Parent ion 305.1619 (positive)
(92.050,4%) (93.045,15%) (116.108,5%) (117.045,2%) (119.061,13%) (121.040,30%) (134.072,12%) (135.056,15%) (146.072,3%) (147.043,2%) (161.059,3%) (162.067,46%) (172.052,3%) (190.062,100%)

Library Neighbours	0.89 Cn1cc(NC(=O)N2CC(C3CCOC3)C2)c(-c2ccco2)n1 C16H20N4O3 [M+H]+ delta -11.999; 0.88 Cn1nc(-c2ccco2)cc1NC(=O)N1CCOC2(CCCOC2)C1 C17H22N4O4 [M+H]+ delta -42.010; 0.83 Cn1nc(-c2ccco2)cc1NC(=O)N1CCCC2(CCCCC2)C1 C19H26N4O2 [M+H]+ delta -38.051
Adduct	[M+H]+
Formula	C15H20N4O3
Groups	urea; furan; pyrazole
Name	N-[3-(furan-2-yl)-1-methyl-1H-pyrazol-4-yl]-6-methyl-1,4-oxazepane-4-carboxamide
Smiles	CC1COCCN(C(=O)Nc2cn(C)nc2-c2ccco2)C1
Instrument	Bruker timsTOF Pro 2
Collision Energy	40 eV
Ccs	173.8
